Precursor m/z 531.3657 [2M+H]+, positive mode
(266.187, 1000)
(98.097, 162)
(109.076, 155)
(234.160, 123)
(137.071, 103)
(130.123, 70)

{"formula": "C14H23N3O2", "rdbe": "5", "smiles": "COC1CCCN(C(=O)Cc2c(C)n[nH]c2C)CC1", "instrument": "Bruker timsTOF Pro 2", "collision_energy": "stepped 20/40/60 eV", "ccs": "235.7"}
